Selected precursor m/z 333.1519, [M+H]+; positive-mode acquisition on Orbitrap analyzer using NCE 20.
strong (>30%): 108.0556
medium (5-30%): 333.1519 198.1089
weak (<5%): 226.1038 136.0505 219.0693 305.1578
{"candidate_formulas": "C19H24O3S (0.0 ppm), C17H18F2N4O (-0.7 ppm), C20H17FN4 (+2.7 ppm); 28 CHNOPSFCl formulas within 5 ppm", "formula": "C17H18F2N4O", "fragments": "198.1089 C11H14F2N+; 108.0556 C5H6N3+", "rdbe": "10", "smiles": "c12[nH]ncc1C(C(=O)N1CCC(c3cccc(F)c3F)CC1)NC2"}
